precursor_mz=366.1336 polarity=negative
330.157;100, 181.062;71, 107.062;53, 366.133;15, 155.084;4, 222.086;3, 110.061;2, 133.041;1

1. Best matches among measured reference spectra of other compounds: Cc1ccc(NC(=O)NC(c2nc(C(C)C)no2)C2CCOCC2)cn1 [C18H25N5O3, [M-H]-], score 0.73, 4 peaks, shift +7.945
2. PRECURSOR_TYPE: [M+Cl]-
3. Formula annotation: C16H21N5O3
4. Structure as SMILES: Cc1noc(C(NC(=O)Nc2cnccc2C)C2CCOCC2)n1
5. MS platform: Bruker timsTOF Pro 2
6. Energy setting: 20/40/60 eV combined
7. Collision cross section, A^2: 260.4
